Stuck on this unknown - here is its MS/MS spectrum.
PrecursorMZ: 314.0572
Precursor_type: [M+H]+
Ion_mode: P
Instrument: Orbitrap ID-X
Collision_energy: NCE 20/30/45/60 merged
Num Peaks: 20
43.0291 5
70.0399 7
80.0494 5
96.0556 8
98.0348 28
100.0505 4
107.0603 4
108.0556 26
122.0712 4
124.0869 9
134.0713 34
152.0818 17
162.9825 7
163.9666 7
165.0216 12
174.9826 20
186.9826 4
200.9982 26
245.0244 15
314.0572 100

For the [M+H]+ case the neutral comes to 314.0572 - 1.0073 = 313.0499 Da.
Within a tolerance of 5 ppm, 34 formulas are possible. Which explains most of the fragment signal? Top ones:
C12H13Cl2N5O +0.7 ppm, 100%
C7H10ClF2N7O3 -0.8 ppm, 100%
C11H13ClN5O2P +1.2 ppm, 100%
C10H11F4N3O2S -2.8 ppm, 100%
Result: C12H13Cl2N5O (+0.7 ppm, RDBE 8). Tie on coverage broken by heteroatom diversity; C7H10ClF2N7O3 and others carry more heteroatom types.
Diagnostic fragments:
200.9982 C8H7Cl2N2+, loss of C4H7N3O
174.9826 C6H5Cl2N2+, loss of C6H9N3O
134.0713 C7H8N3+, loss of C5H6Cl2N2O
108.0556 C5H6N3+, loss of C7H8Cl2N2O
98.0348 C3H4N3O+, loss of C9H10Cl2N2
Substructures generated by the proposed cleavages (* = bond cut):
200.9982 *CC(*)CNc1ncc(Cl)cc1Cl
174.9826 *CNc1ncc(Cl)cc1Cl
108.0556 *CCC(*)c1ncn[nH]1
98.0348 *OC(*)c1ncn[nH]1
Correct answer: Clc1cnc(NCC2CCC(c3ncn[nH]3)O2)c(Cl)c1 with formula C12H13Cl2N5O
